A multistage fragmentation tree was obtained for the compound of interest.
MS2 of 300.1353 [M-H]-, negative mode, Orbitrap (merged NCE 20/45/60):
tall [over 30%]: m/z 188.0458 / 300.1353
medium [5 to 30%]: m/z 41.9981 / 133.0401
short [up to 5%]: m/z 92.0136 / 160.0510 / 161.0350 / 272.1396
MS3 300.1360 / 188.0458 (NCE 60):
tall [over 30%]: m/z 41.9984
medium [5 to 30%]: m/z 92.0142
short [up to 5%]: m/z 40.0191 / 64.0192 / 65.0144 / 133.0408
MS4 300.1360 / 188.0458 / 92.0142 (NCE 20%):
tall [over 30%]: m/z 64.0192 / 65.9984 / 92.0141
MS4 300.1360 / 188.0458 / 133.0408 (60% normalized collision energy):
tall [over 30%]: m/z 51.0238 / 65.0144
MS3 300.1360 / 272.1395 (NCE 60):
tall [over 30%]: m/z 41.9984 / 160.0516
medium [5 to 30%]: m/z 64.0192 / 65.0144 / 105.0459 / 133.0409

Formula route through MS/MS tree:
C16H18N3O3-, minus C7H12O gives C9H6N3O2-, minus C2HNO gives C7H5N2O-
C16H18N3O3-, minus CO gives C15H18N3O2-
- Neutral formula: C16H19N3O3
- Which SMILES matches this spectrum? C1COCCC1C1CN(C(=O)c2cc(-c3ccoc3)n[nH]2)C1
